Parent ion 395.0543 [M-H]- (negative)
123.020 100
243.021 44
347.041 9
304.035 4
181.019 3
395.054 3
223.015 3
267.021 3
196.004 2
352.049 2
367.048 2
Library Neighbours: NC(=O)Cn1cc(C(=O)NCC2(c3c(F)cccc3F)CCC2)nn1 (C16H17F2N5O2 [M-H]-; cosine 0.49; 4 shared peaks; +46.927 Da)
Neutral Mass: 396.0616
Candidate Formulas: C15H11F3N6O2S (-0.1 ppm), C19H13ClN4O4 (-2.4 ppm), C12H14F6N2O4S (+9.4 ppm), C14H19ClFN2O6P (-9.5 ppm); 231 CHNOPSFCl formulas within 10 ppm
Formula: C15H11F3N6O2S
Smiles: Cc1sc(NC(=O)c2cn(CC(N)=O)nn2)nc1-c1c(F)cc(F)cc1F
Instrument: Bruker timsTOF Pro 2
Collision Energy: 20 eV
Ccs: 195.9
